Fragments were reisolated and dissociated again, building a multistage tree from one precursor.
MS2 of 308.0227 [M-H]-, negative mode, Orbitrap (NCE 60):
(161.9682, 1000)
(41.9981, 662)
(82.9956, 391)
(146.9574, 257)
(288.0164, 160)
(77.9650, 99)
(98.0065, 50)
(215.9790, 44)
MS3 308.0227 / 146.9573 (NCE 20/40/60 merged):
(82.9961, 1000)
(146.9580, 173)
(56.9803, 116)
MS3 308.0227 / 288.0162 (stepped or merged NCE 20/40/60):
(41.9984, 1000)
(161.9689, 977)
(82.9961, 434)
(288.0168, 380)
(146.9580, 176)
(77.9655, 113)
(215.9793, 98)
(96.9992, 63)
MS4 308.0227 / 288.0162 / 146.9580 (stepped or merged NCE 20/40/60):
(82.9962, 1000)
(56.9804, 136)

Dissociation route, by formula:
C11H12F2NO3S2-, minus C7H9F2NO gives C4H3O2S2-
C11H12F2NO3S2-, minus FH gives C11H11FNO3S2-, minus C7H8FNO gives C4H3O2S2-
Based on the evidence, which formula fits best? C11H13F2NO3S2. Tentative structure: O=C(NS(=O)(=O)c1ccsc1)C1CCCC(F)(F)C1.
